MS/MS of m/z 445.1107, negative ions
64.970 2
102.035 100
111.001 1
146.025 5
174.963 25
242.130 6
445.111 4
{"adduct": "[M-H]-", "neutral_mass": "446.1179", "formula": "C21H23ClN4O3S", "fragments": "242.130 C14H16N3O-; 174.963 C6H4ClO2S-", "groups": "tertiary amine, sulfonamide, benzene ring, pyrrolidine, aryl chloride", "smiles": "O=c1c2ccccc2c(CNS(=O)(=O)c2cccc(Cl)c2)nn1CCN1CCCC1", "instrument": "Orbitrap ID-X", "collision_energy": "NCE 45"}
